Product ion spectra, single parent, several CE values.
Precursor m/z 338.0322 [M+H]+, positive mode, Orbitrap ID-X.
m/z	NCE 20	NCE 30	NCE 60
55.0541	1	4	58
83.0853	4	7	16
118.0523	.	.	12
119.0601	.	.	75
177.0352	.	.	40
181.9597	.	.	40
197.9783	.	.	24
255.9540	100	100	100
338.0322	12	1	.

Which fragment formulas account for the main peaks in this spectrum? 255.9540 C8H7BrN3S+, 177.0352 C8H7N3S+, 83.0853 C6H11+, 55.0541 C4H7+
Molecular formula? C14H16BrN3S
Structure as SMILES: S=c1[nH]nc(-c2ccccc2Br)n1C1CCCCC1
Chemical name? 5-(2-bromophenyl)-4-cyclohexyl-4H-1,2,4-triazole-3-thiol
